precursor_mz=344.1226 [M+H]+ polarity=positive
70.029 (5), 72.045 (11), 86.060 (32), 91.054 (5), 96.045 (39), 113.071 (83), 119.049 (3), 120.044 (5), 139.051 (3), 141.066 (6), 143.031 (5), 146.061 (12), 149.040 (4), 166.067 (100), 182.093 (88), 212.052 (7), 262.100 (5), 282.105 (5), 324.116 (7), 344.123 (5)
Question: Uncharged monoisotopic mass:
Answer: 343.1144
Question: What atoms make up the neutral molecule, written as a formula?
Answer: C15H16F3N3O3
Question: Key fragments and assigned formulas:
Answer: 324.116 C15H16F2N3O3+, 166.067 C9H9FNO+, 113.071 C5H9N2O+, 96.045 C5H6NO+, 72.045 C3H6NO+
Question: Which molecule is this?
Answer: 3-(3,5-dimethyl-1,2-oxazol-4-yl)-1-{2-[2-(trifluoromethyl)phenoxy]ethyl}urea
Question: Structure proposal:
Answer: Cc1noc(C)c1NC(=O)NCCOc1ccccc1C(F)(F)F
Question: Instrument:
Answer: Bruker timsTOF Pro 2
Question: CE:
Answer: 20/40/60 eV combined
Question: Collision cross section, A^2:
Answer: 172.9
